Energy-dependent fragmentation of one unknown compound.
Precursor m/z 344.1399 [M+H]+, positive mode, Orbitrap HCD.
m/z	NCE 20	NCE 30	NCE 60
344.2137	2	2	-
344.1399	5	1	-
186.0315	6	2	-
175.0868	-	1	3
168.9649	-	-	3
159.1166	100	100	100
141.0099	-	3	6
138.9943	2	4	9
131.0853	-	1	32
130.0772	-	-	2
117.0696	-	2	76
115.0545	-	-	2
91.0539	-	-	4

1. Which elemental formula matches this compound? C20H22ClNO2
2. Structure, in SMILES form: CC(NC(=O)COc1ccc(Cl)cc1)c1ccc2c(c1)CCCC2
